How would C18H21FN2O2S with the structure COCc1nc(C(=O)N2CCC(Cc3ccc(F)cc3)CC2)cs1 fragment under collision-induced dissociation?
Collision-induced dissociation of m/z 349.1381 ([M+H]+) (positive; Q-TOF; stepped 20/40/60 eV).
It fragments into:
|m/z|intensità|assegnazione|
|---|---|---|
|349.1388|100|C18H22FN2O2S+|
|317.1128|52|C17H18FN2OS+|
|259.1249|3||
|192.1194|11|C12H15FN+|
|174.0228|3||
|156.0123|55|C6H6NO2S+|
|147.0610|2|C10H8F+|
|126.0017|18||
|109.0459|4|C7H6F+|
|98.0068|8||
